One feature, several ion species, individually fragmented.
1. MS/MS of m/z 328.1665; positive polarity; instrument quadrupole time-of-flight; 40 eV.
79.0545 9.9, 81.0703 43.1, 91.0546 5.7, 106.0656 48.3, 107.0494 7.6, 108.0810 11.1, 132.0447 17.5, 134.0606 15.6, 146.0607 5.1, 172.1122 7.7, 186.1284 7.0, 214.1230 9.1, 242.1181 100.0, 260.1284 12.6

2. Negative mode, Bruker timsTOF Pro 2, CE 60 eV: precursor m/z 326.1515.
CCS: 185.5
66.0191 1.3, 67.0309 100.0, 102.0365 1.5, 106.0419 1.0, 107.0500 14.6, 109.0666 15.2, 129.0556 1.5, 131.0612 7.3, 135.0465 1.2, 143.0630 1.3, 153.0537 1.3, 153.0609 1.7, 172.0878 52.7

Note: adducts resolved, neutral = 327.1592 from 328.1665 as [M+H]+; 327.1588 from 326.1515 as [M-H]-.
Question: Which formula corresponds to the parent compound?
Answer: C18H21N3O3
Question: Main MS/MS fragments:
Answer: from the [M-H]- precursor, 172.0878 C10H10N3-; 109.0666 C7H9O-; 107.0500 C7H7O-; 67.0309 C3H3N2-
Question: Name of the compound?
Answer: 1-[({3-[(1H-pyrazol-1-yl)methyl]phenyl}carbamoyl)methyl]cyclopentane-1-carboxylic acid
Question: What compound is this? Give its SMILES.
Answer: O=C(CC1(C(=O)O)CCCC1)Nc1cccc(Cn2cccn2)c1
